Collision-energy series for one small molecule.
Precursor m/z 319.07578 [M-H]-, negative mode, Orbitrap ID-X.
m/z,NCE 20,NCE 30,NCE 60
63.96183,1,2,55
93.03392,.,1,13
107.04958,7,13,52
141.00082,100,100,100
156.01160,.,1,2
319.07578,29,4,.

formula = C15H16N2O4S
smiles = Cc1ccccc1OCC(=O)NNS(=O)(=O)c1ccccc1
